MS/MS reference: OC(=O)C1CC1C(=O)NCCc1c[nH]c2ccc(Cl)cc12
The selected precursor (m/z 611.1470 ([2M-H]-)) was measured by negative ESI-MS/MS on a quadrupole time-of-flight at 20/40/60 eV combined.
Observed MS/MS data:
dominant: [305.070]
intermediate: [193.053	287.059]
minor: [84.045]
Ion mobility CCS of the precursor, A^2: 231.2
